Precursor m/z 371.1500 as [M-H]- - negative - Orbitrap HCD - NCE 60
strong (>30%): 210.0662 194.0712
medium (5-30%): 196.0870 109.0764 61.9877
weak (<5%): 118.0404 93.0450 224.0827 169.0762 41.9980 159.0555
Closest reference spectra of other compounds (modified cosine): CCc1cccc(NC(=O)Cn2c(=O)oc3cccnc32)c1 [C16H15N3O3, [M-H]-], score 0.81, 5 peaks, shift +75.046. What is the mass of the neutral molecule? 372.1586. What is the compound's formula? C22H20N4O2. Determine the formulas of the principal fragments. 224.0827 C13H10N3O-; 210.0662 C12H8N3O-; 196.0870 C12H10N3-; 194.0712 C12H8N3-; 118.0404 C6H4N3-. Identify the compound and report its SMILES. Cc1cccc(NC(=O)Cn2c(=O)n(-c3ccccc3)c3ncccc32)c1C.
